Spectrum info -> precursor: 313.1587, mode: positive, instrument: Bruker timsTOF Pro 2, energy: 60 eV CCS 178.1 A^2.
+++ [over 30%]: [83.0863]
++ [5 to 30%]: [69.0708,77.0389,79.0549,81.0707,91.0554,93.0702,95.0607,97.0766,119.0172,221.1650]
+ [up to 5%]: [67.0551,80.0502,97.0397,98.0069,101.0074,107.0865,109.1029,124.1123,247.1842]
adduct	[M+H]+
formula	C15H24N2O3S
smiles	CC(C)C1CCC(c2nc(C3CCS(=O)(=O)C3)no2)CC1
